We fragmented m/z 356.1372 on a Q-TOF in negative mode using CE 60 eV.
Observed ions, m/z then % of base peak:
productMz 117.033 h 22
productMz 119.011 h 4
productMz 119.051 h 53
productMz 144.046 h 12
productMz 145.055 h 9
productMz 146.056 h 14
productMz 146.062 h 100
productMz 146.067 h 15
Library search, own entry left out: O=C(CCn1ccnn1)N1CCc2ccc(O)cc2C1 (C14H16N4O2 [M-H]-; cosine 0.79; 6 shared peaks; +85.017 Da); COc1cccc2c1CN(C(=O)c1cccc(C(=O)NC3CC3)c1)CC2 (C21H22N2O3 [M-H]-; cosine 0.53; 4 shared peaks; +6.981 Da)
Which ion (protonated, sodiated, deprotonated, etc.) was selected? [M+HCOO]-
What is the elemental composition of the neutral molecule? C16H17N5O2
Report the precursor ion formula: C17H18N5O4-
For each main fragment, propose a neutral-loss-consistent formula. 146.062 C9H8NO-; 144.046 C9H6NO-; 119.051 C8H7O-; 117.033 C8H5O-
How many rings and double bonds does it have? 11
2D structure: O=C(NCc1cc2ccccc2o1)NCc1nnc2n1CCC2
